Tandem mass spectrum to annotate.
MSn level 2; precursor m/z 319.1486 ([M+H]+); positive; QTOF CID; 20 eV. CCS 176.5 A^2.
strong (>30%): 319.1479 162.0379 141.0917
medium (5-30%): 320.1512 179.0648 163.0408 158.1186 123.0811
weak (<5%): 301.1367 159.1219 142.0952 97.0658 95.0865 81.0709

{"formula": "C17H22N2O2S", "smiles": "O=C(CCC1CCCCO1)NCCc1nc2ccccc2s1", "name": "N-[2-(1,3-benzothiazol-2-yl)ethyl]-3-(oxan-2-yl)propanamide"}
